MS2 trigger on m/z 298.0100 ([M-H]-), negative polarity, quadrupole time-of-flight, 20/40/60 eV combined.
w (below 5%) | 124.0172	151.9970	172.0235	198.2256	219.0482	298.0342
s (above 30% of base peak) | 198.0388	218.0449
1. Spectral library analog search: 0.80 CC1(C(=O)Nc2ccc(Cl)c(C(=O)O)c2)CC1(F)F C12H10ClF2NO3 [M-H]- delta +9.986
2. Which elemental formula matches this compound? C13H11ClFNO2S
3. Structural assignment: CC(C)(C(=O)O)c1csc(-c2c(F)cccc2Cl)n1
